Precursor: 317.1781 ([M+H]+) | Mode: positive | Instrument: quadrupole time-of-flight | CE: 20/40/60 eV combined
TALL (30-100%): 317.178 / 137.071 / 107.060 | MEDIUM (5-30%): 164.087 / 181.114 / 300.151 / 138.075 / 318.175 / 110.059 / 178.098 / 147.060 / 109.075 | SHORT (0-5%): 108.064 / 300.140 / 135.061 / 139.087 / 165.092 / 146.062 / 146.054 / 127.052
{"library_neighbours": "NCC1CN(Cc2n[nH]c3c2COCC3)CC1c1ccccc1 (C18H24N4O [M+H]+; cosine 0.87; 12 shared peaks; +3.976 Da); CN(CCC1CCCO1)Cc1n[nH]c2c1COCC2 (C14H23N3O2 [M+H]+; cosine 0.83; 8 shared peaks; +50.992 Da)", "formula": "C17H21FN4O", "groups": "primary amine, tertiary amine, benzene ring, pyrrolidine, pyrazole, aryl fluoride", "smiles": "NC1CN(Cc2n[nH]c3c2COCC3)CC1c1cccc(F)c1"}
